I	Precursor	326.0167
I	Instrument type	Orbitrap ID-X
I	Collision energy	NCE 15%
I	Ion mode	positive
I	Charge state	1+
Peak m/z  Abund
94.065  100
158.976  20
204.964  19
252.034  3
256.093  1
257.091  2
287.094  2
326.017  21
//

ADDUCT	[M+H]+
NEUTRAL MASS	325.0095
PRECURSOR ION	C15H14Cl2NOS+
FORMULA	C15H13Cl2NOS
GROUPS	amide; thioether; benzene ring; aryl chloride
SMILES	c1ccc(Cl)c(CSCC(=O)Nc2ccccc2)c1Cl
NAME	2-[(2,6-dichlorobenzyl)sulfanyl]-N-phenylacetamide
